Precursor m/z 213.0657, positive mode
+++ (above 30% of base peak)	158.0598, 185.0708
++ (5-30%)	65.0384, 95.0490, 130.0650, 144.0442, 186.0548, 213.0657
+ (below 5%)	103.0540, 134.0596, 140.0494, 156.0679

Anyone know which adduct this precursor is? [M+H]+. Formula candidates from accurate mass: C12H8N2O2 (-0.7 ppm), C9H12ClF3 (+2.2 ppm), C7H9ClN6 (+3.3 ppm). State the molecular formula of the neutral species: C12H8N2O2. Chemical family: Organoheterocyclic compounds / Benzoxazines. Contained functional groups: aniline nitrogen, benzene ring. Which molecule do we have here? 2-Amino-3H-phenoxazin-3-one. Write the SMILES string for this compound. Nc1cc2nc3ccccc3oc-2cc1=O. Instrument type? Orbitrap ID-X. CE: 60% (normalized).
